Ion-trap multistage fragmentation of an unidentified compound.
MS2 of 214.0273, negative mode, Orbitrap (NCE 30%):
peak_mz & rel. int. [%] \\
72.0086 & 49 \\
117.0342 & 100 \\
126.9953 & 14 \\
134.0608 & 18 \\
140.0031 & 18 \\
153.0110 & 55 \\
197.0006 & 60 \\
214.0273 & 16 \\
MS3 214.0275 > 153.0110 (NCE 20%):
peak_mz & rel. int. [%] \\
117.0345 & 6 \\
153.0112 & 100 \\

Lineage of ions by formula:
C9H9ClNO3- -(CH3NO2)-> C8H6ClO-
Adduct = [M-H]-
Formula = C9H10ClNO3
Class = Carboxylic acids and derivatives / Amino acids, peptides, and analogues
Name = 3-Chloro-L-tyrosine
Smiles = NC(Cc1ccc(O)c(Cl)c1)C(=O)O
